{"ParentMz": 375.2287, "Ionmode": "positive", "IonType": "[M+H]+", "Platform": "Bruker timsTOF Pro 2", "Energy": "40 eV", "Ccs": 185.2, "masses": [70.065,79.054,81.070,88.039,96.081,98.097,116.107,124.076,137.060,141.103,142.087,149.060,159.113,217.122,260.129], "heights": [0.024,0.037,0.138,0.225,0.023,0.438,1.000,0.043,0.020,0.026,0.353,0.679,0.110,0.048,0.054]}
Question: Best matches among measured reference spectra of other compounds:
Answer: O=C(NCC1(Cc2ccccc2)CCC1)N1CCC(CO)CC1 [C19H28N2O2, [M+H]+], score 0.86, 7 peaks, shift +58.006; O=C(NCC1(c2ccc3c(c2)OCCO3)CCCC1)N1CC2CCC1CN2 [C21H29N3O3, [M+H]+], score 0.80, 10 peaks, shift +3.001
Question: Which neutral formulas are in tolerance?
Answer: C21H30N2O4 (+2.3 ppm), C11H28F2N8O4 (+3.4 ppm), C11H29ClF2N10 (-5.1 ppm); 40 CHNOPSFCl formulas within 10 ppm
Question: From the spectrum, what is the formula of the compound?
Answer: C21H30N2O4
Question: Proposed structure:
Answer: O=C(NCC1(c2ccc3c(c2)OCCO3)CCCC1)N1CCCC(CO)C1
